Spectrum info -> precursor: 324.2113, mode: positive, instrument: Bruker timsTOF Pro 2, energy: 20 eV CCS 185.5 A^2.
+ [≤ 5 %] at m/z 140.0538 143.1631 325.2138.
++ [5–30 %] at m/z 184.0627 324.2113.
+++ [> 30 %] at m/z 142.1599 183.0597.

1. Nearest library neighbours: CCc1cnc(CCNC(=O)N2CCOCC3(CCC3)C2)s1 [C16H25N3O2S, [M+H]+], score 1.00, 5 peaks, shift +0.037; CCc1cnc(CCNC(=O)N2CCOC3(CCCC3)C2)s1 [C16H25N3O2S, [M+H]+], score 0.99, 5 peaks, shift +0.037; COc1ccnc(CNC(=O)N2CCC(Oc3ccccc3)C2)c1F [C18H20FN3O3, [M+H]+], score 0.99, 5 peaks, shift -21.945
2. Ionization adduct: [M+H]+
3. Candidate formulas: C17H29N3OS (+2.8 ppm), C19H27F2NO (-6.3 ppm), C14H33N3OS2 (-7.7 ppm); 18 CHNOPSFCl formulas within 10 ppm
4. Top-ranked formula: C17H29N3OS
5. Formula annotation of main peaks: 183.0597 C8H11N2OS+, 142.1599 C9H20N+
6. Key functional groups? urea, piperidine, thiazole
7. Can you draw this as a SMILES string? Cc1cnc(C(C)CNC(=O)N2CCC(C(C)(C)C)CC2)s1
8. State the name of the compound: 4-tert-butyl-N-[2-(5-methyl-1,3-thiazol-2-yl)propyl]piperidine-1-carboxamide
